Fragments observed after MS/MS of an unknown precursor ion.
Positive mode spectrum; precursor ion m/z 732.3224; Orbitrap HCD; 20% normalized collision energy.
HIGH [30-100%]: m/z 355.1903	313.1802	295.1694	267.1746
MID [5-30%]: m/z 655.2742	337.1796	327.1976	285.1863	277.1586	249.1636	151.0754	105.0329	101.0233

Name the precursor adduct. [M+NH4]+. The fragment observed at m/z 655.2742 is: C35H43O12+. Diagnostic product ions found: 105.0329 = benzoyl. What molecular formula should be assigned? C37H46O14. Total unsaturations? 15. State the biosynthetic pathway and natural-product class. Terpenoids; Diterpenoids; Segetane diterpenoids. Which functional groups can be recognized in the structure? ester; ketone; alcohol; benzene ring. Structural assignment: C12CC(C)(C)C(=O)C1CC1(OC(C)=O)C(OC(=O)COC(C)=O)C3C(OC(=O)c4ccccc4)C(C)CC3(O)C(OC(C)=O)C2(C)C1OC(C)=O.
